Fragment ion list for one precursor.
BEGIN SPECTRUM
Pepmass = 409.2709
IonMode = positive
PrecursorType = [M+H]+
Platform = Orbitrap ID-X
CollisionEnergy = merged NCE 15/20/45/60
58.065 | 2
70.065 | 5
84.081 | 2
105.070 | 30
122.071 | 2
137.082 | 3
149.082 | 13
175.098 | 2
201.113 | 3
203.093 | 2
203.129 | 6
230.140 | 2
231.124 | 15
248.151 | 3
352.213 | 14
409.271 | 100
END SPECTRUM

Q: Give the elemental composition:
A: C23H32N6O
Q: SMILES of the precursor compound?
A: CC(NC(=O)C1CCN(c2cncnc2N2CCN(C)CC2)CC1)c1ccccc1
Q: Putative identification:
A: 1-[4-(4-methylpiperazin-1-yl)pyrimidin-5-yl]-N-(1-phenylethyl)piperidine-4-carboxamide
